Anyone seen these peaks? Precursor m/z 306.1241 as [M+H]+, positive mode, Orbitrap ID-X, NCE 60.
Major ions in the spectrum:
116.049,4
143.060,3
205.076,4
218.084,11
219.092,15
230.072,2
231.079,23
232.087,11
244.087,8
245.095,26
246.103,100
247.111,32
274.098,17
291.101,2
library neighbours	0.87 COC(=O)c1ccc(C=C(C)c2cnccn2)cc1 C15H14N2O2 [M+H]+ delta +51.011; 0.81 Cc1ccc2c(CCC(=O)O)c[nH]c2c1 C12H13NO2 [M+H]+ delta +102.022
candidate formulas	C11H20F4NO2P (+0.1 ppm), C11H15N9S (-0.9 ppm), C18H15N3O2 (+1.3 ppm), C15H19ClF3N (+3.3 ppm), C7H18ClF2N7O2 (-3.4 ppm); 20 CHNOPSFCl formulas within 5 ppm
formula	C18H15N3O2
neutral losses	CH4O (methanol) to 274.098
groups	ester; methoxy; benzene ring; imidazole
smiles	COC(=O)c1c(-c2ccccc2)nc2n(C)c3ccccc3n12
